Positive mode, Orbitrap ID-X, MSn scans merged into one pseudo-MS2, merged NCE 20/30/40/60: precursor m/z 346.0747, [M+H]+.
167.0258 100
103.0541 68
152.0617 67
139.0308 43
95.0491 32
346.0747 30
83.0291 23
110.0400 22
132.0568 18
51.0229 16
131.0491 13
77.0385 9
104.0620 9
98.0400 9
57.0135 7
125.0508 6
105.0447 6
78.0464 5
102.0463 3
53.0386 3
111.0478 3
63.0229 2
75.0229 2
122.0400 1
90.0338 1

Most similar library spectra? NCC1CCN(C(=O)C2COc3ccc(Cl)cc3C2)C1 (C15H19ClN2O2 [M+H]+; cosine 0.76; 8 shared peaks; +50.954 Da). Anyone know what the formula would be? C17H13ClFN3O2. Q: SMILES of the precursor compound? O=C(Nc1n[nH]c2ccc(F)cc12)C1CCOc2ccc(Cl)cc21.
